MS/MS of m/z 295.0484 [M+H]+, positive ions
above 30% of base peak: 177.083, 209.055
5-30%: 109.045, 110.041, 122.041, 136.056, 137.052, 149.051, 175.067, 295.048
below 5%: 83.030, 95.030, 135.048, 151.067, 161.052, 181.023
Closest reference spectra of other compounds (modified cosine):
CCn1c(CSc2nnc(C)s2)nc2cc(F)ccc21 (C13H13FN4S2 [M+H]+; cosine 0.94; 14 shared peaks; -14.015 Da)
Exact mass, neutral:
294.0409
Formula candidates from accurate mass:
C12H11FN4S2 (+0.7 ppm), C9H12FN2O6P (-2.0 ppm), C12H8F2N4OS (+8.3 ppm); 68 CHNOPSFCl formulas within 10 ppm
Formula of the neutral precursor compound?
C12H11FN4S2
Assigned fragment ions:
209.055 C10H10FN2S+; 177.083 C10H10FN2+; 149.051 C8H6FN2+
Anything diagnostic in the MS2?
109.045 = fluorobenzyl
Index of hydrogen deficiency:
9
In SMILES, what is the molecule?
CCn1c(CSc2nncs2)nc2cc(F)ccc21
Which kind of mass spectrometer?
Bruker timsTOF Pro 2
Energy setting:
stepped 20/40/60 eV
Collision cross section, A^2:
161.6
